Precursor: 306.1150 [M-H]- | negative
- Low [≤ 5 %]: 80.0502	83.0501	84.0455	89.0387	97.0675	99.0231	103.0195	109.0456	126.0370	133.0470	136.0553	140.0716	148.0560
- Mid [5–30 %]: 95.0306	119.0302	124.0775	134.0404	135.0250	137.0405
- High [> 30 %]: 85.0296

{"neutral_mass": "307.1220", "candidate_formulas": "C16H18FNO4 (+0.9 ppm), C17H19F2NS (+5.4 ppm), C14H26ClNS2 (+9.0 ppm), C12H14FN7O2 (+9.7 ppm); 35 CHNOPSFCl formulas within 10 ppm", "formula": "C16H18FNO4", "fragments": "137.0405 C8H6FO-, 135.0250 C8H4FO-, 134.0404 C8H5FN-, 119.0302 C8H4F-, 109.0456 C7H6F-, 103.0195 C7H3O-, 95.0306 C6H4F-, 85.0296 C4H5O2-", "groups": "carboxylic acid, amide, benzene ring, morpholine, aryl fluoride", "smiles": "CC1CN(C(=O)C2CC2C(=O)O)CC(c2ccc(F)cc2)O1", "instrument": "Bruker timsTOF Pro 2", "collision_energy": "60 eV", "ccs": "180.0"}
